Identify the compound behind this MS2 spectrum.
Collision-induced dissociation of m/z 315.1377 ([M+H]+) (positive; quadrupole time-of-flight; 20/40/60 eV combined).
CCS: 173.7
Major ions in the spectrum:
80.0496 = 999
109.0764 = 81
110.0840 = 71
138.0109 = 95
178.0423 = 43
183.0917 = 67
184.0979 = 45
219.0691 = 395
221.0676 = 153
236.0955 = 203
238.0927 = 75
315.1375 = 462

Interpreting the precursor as [M+H]+ gives M = 315.1377 - 1.0073, i.e. 314.1304 Da.
Of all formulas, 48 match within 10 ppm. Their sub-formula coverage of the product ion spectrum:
C12H16F2N6O2 +0.5 ppm, 88%
C17H19ClN4 +1.9 ppm, 88%
C8H23N6O3PS +4.5 ppm, 90%
Tie-break: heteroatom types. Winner C17H19ClN4 (+1.9 ppm, RDBE 10); runner-up C8H23N6O3PS needs more element kinds.
Major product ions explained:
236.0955 C12H15ClN3+, loss of C5H5N
219.0691 C12H12ClN2+, loss of C5H8N2
183.0917 C12H11N2+, loss of C5H9ClN2
110.0840 C6H10N2+, loss of C11H10ClN2
109.0764 C6H9N2+, loss of C11H11ClN2
80.0496 C5H6N+, loss of C12H14ClN3
Give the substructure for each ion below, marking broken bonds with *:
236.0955 *Nc1cnn(-c2ccccc2Cl)c1C(C)C
219.0691 *c1cnn(-c2ccccc2Cl)c1C(C)C
183.0917 *c1ccccc1-n1ncc(*)c1C(C)C
110.0840 *c1cnn(*)c1C(C)C
Solution: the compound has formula C17H19ClN4 and SMILES CC(C)c1c(NCc2cc[nH]c2)cnn1-c1ccccc1Cl.
